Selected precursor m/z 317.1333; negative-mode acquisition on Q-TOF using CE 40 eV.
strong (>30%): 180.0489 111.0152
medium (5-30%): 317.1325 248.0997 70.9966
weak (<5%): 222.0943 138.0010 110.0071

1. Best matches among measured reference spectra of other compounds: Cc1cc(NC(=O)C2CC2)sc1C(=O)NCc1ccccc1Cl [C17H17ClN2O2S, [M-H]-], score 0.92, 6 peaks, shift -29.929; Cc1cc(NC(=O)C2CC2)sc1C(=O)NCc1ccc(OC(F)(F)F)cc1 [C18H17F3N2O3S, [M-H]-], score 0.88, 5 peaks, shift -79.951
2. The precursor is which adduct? [M-H]-
3. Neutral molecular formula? C17H22N2O2S
4. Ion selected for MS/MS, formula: C17H21N2O2S-
5. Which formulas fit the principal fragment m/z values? 248.0997 C13H16N2OS-; 180.0489 C9H10NOS-; 111.0152 C5H5NS-
6. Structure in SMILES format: Cc1cc(NC(=O)C2CC2)sc1C(=O)NC(C1CC1)C1CC1
